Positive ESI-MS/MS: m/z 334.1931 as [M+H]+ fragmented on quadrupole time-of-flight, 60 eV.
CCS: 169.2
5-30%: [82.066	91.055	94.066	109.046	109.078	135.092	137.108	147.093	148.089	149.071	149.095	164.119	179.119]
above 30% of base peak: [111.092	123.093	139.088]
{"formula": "C18H24FN3O2", "groups": "secondary amine; benzene ring; pyrazole; aryl fluoride", "smiles": "Cc1nn(C)c(C)c1C1OCCC1NCCOc1ccccc1F"}
